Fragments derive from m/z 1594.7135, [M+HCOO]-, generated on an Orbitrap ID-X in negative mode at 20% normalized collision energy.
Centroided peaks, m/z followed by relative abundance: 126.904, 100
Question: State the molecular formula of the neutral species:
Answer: C35H44I6N6O15
Question: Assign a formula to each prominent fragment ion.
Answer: 126.904 I-
Question: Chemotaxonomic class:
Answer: Benzene and substituted derivatives / Benzoic acids and derivatives
Question: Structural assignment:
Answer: OC(CO)CNC(=O)c1c(I)c(C(=O)NCC(O)CO)c(I)c(N(CC(O)CN(C(C)=O)c2c(I)c(C(=O)NCC(O)CO)c(I)c(C(=O)NCC(O)CO)c2I)C(C)=O)c1I
Question: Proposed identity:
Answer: iodixanol
